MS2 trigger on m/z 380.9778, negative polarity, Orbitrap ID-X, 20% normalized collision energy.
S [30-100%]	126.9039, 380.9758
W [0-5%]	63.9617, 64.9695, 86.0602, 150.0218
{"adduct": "[M-H]-", "neutral_mass": "381.9848", "precursor_ion": "C11H14IN2O3S-", "formula": "C11H15IN2O3S", "rdbe": "5", "groups": "sulfonamide; benzene ring; morpholine", "name": "N-[(3-iodophenyl)methyl]morpholine-4-sulfonamide", "smiles": "O=S(=O)(NCc1cccc(I)c1)N1CCOCC1"}
